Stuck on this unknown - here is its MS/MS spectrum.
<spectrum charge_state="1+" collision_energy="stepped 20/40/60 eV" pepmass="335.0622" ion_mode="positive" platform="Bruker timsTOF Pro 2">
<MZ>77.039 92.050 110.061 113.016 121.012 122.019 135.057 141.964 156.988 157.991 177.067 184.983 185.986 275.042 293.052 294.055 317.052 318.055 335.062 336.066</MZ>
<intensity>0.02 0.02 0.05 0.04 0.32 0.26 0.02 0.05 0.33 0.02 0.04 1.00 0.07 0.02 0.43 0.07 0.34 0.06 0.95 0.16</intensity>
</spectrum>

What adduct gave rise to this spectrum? [M+H]+. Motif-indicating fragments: 77.039 = phenyl. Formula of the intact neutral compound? C16H15ClN2O2S. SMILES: c1cc(NC(C)=O)cc(NC(=O)c2cc(SC)ccc2Cl)c1.
